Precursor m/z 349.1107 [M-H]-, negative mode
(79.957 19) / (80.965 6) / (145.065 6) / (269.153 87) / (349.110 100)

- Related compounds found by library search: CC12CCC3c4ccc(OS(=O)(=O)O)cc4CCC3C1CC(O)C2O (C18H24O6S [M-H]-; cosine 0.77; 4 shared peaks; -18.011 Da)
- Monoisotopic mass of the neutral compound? 350.1188
- Formula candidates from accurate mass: C11H25ClF2N4S2 (+0.7 ppm), C12H15FN10S (-1.8 ppm), C18H22O5S (-2.3 ppm), C15H24Cl2F4 (-3.3 ppm), C17H20FN2O3P (-4.5 ppm); 46 CHNOPSFCl formulas within 5 ppm
- Formula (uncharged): C18H22O5S
- Name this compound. Estrone sulfate
- Molecular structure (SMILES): CC12CCC3c4ccc(OS(=O)(=O)O)cc4CCC3C1CCC2=O
- Most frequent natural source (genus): Homo
- Instrument: Orbitrap ID-X
- Energy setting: merged NCE 20/45/60
